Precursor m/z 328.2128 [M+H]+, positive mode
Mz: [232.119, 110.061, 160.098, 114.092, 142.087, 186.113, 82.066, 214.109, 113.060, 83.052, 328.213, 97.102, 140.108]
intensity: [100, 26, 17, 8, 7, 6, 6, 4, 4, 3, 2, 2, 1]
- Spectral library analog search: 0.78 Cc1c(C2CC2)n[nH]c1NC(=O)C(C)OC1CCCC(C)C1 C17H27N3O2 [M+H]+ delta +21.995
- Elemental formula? C17H29NO5
- What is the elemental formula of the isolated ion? C17H30NO5+
- Structural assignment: O(C1CCCCCC1)C(C)C(=O)N1CCC(COC)(C(=O)O)C1
- Which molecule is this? 1-[2-(cycloheptyloxy)propanoyl]-3-(methoxymethyl)pyrrolidine-3-carboxylic acid
- Which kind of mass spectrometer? Bruker timsTOF Pro 2
- Energy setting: 20/40/60 eV combined
- Collision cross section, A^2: 181.7
